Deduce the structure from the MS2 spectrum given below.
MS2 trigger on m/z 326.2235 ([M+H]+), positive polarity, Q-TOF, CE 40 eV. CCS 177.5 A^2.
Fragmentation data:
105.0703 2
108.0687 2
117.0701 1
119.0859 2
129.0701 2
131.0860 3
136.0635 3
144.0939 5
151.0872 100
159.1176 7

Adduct [M+H]+ -> M = 326.2235 - 1.0073 = 325.2162 Da
The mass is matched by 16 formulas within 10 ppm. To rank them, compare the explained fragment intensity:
C20H27N3O +2.5 ppm, 100%
C17H28FN3O2 -1.0 ppm, 99%
C17H31N3OS -7.9 ppm, 99%
C13H24FN9 +7.2 ppm, 19%
C18H32NO2P -2.6 ppm, 16%
Coverage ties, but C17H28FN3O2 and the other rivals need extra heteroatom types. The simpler C20H27N3O is right (+2.5 ppm; RDBE 9).
Consistent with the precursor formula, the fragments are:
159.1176 C12H15+, loss of C8H13N3O
151.0872 C8H11N2O+, loss of C12H17N
144.0939 C11H12+, loss of C9H16N3O
136.0635 C7H8N2O+, loss of C13H20N
131.0860 C10H11+, loss of C10H17N3O
Substructures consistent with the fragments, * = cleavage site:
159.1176 *CCCC(*)c1cc(C)ccc1C
151.0872 *C(=O)c1cc(C(C)C)n(C)n1
144.0939 *CCC(*)c1cc(C)ccc1C
131.0860 *CC(*)c1cc(C)ccc1C
Solution: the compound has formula C20H27N3O and SMILES Cc1ccc(C)c(C2CCCN2C(=O)c2cc(C(C)C)n(C)n2)c1.
